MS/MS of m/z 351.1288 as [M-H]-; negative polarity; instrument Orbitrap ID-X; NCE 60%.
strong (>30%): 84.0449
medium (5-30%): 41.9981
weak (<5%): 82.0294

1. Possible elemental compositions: C19H20N4OS (+0.8 ppm), C11H21F5N4OS (+1.3 ppm), C9H24ClF2N6O2P (+1.7 ppm), C18H25ClN2OS (-4.4 ppm); 40 CHNOPSFCl formulas within 5 ppm
2. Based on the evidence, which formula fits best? C19H20N4OS
3. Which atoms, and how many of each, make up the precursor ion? C19H19N4OS-
4. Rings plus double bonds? 12
5. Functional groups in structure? lactam; aniline nitrogen; benzene ring; thiophene; pyrimidine
6. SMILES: CCc1cc2c(Nc3ccc(CN4CCCC4=O)cc3)ncnc2s1
